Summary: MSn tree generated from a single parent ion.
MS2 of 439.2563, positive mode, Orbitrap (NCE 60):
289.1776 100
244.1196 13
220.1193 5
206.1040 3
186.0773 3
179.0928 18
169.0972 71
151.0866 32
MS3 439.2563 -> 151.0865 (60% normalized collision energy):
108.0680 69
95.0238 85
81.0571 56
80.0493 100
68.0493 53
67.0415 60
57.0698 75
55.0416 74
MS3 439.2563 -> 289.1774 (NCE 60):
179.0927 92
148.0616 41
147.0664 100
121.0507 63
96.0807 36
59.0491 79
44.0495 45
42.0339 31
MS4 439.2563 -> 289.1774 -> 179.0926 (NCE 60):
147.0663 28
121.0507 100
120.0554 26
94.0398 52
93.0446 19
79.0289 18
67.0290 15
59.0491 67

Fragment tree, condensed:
C22H31N8O2+ -(C14H20N6O)-> C8H11N2O+
C22H31N8O2+ -(C8H10N2O)-> C14H21N6O+ -(C6H10N2)-> C8H11N4O+
- The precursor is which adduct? [M+H]+
- Which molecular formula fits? C22H30N8O2
- Best-matching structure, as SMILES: COCCn1cnc2c(N3CC4CN(C(=O)c5cc(C(C)(C)C)[nH]n5)CC4C3)ncnc21
